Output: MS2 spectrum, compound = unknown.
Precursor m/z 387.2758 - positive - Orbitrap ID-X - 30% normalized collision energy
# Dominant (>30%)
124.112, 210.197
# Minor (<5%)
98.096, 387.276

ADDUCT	[M+H]+
FORMULA	C22H34N4O2
SMILES	O(C)c1cccc(CCNC(=O)N2CCN(C3CC4CCC(C3)N4C)CC2)c1
